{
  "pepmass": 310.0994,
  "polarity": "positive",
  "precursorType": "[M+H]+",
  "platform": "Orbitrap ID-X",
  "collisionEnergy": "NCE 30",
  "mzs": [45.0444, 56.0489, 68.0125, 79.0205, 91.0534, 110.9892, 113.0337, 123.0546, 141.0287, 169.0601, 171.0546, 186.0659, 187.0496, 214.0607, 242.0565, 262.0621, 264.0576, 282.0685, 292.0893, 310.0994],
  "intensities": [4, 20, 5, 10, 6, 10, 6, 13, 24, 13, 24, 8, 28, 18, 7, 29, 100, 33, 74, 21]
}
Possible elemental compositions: C11H18Cl2FN5 (-0.7 ppm), C18H16NO2P (+0.8 ppm), C14H13F2N3O3 (-1.2 ppm), C9H16FN5O4S (+4.6 ppm), C17H15N3OS (-4.7 ppm); 25 CHNOPSFCl formulas within 5 ppm. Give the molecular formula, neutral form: C14H13F2N3O3. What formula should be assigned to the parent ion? C14H14F2N3O3+. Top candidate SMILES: CCOc1cc(C(=O)Nc2cccc(OC(F)F)c2)ncn1.
